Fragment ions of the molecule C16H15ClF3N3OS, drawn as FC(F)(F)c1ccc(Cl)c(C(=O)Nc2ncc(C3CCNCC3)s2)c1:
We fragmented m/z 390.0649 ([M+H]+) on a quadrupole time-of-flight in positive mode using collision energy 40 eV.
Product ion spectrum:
peak 80.051 I=0.04
peak 82.066 I=0.05
peak 84.081 I=0.09
peak 91.055 I=0.04
peak 108.082 I=0.41
peak 142.069 I=0.02
peak 167.065 I=0.14
peak 178.988 I=0.06
peak 185.075 I=0.02
peak 206.983 I=1.00
peak 224.009 I=0.06
peak 306.992 I=0.04
peak 372.056 I=0.05
peak 390.066 I=0.09
Ion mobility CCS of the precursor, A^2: 201.7
